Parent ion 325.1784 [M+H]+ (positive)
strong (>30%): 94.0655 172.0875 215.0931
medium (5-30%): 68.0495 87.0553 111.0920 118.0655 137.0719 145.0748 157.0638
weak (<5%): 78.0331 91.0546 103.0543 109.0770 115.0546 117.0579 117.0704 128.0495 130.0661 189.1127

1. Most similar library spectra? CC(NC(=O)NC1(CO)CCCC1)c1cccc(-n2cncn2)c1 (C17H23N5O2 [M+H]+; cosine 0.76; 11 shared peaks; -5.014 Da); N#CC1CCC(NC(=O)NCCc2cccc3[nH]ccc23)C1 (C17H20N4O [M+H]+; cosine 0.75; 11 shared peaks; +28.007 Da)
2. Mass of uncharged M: 324.1699
3. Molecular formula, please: C17H20N6O
4. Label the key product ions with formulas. 215.0931 C11H11N4O+; 172.0875 C10H10N3+; 145.0748 C9H9N2+; 111.0920 C6H11N2+; 94.0655 C6H8N+
5. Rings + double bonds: 11
6. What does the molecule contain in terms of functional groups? urea; benzene ring
7. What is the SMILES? CC(NC(=O)NCCn1cccc1)c1cccc(-n2cncn2)c1
8. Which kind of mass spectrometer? Bruker timsTOF Pro 2
9. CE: 40 eV
10. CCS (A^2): 172.4
